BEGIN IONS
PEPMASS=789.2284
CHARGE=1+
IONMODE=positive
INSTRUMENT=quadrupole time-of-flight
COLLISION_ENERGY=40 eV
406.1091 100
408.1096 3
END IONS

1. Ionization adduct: [2M+Na]+
2. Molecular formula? C21H21NO4S
